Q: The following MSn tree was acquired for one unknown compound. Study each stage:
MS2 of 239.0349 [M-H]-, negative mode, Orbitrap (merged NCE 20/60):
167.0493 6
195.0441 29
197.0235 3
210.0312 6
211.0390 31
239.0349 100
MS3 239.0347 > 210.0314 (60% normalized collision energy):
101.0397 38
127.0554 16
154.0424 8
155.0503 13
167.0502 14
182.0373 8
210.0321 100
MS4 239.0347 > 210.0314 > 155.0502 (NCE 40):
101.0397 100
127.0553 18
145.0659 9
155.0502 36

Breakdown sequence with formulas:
C14H7O4- -(CHO)-> C13H6O3-
Neutral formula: C14H8O4
Pathway, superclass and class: Polyketides > Polycyclic aromatic polyketides
Compound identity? Xanthopurpurin
Identify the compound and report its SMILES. O=C1c2ccccc2C(=O)c2c(O)cc(O)cc21
Which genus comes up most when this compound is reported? Rubia
